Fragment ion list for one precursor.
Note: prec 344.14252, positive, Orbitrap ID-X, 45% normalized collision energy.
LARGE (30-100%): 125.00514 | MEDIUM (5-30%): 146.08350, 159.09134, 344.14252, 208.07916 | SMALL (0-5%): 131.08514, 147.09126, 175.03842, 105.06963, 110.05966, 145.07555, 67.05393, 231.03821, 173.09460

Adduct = [M+H]+
Neutral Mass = 343.1354
Formula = C18H21N3O2S
Groups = amide; pyrrolidine; thiophene
Smiles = Cc1csc(C(=O)N2CCC(COc3ccc(C4CC4)nn3)C2)c1
